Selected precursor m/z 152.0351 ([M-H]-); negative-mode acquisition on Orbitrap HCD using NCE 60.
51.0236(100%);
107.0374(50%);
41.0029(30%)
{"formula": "C7H7NO3", "rdbe": "5", "class": "Pyridinecarboxylic acids and derivatives", "smiles": "Cn1cc(C(=O)O)ccc1=O", "name": "1-methyl-6-oxo-1,6-dihydropyridine-3-carboxylic acid"}
